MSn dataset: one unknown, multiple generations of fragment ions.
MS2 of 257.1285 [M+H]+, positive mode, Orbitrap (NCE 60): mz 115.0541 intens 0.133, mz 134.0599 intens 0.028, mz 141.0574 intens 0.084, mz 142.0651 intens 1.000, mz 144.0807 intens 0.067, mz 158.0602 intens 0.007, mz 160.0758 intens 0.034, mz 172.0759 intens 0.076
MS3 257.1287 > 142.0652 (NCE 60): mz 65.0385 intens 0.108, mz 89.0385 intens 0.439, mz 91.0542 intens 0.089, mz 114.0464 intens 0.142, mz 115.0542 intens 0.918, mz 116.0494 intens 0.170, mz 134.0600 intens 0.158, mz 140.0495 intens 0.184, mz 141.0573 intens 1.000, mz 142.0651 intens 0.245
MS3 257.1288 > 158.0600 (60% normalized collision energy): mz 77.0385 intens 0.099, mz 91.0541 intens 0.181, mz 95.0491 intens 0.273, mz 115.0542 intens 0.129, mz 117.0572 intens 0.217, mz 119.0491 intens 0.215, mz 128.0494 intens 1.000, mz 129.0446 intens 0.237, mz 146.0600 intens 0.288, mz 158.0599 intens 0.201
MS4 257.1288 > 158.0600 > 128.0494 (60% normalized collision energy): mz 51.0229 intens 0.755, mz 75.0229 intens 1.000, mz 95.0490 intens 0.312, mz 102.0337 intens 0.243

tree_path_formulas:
C15H17N2O2+ -(C5H9NO2)-> C10H8N+
C15H17N2O2+ -(C5H9NO)-> C10H8NO+ -(CH2O)-> C9H6N+
What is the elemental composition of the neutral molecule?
C15H16N2O2
Proposed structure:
COc1ccc2cccnc2c1CNC(=O)C1CC1
